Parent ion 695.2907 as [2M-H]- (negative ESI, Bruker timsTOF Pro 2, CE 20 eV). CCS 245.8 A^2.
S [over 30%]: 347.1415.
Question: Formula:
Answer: C18H21FN2O4
